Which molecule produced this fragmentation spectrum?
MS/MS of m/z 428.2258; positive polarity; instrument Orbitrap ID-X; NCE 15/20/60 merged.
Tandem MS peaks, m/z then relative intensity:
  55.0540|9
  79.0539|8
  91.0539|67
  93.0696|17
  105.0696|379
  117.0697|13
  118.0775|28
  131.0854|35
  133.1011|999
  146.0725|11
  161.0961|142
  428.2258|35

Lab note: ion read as [M+H]+, so M = 428.2258 - 1.0073 = 427.2185 Da.
Of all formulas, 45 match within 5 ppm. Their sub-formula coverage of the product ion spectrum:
C23H27F2N5O +0.4 ppm, 100%
C25H33NO3S +1.0 ppm, 100%
C17H29N7O6 +1.4 ppm, 100%
The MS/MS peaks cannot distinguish C25H33NO3S from C17H29N7O6. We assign C25H33NO3S (+1.0 ppm error, RDBE 10).
Explaining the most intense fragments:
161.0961 C11H13O+, loss of C14H21NO2S
133.1011 C10H13+, loss of C15H21NO3S
131.0854 C10H11+, loss of C15H23NO3S
105.0696 C8H9+, loss of C17H25NO3S
91.0539 C7H7+, loss of C18H27NO3S; benzyl/tropylium
For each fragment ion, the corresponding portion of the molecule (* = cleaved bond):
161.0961 *C(=O)c1ccc(C(C)(C)C)cc1
91.0539 *Cc1ccc(*)cc1
Identity: 4-tert-butyl-N-(1,1-dioxidotetrahydrothiophen-3-yl)-N-[4-(propan-2-yl)benzyl]benzamide, C25H33NO3S, structure O=S1(=O)CCC(N(Cc2ccc(C(C)C)cc2)C(=O)c2ccc(C(C)(C)C)cc2)C1.
